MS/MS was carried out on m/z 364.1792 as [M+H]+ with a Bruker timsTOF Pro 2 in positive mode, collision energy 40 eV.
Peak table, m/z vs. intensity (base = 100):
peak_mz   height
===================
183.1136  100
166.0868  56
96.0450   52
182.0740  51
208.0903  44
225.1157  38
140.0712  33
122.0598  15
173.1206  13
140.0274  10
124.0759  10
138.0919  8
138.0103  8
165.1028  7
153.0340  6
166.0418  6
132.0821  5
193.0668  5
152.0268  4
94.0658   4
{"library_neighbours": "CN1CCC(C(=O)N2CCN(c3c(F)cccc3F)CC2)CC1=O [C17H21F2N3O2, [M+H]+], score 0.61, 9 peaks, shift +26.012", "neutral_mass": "363.1714", "formula": "C19H26ClN3O2", "fragments": "183.1136 C9H15N2O2+, 166.0868 C9H12NO2+, 96.0450 C5H6NO+", "groups": "amide, lactam, aniline nitrogen, benzene ring, piperazine, aryl chloride", "smiles": "C1CN(c2ccc(Cl)cc2)CC(C)(C)N1C(=O)CC1CCC(=O)NC1"}
